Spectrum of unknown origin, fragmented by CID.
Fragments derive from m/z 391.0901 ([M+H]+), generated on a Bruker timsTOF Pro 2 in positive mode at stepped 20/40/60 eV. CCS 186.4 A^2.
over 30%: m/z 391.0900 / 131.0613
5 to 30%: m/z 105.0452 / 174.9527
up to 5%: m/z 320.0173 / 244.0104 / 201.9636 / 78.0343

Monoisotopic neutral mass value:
390.0820
Q: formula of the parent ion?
C17H19N4O3S2+
For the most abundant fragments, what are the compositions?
320.0173 C13H10N3O3S2+; 174.9527 C5H3O3S2+; 131.0613 C8H7N2+
Determine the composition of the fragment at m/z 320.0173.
C13H10N3O3S2+
Neutral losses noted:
C4H9N (pyrrolidine) to 320.0173
What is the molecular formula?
C17H18N4O3S2
Total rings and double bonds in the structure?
11
Which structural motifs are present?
amide; sulfonamide; pyridine; pyrrolidine; thiophene; imidazole
Deduced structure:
S(=O)(=O)(c1ccsc1C(=O)NCc1cn2ccccc2n1)N1CCCC1
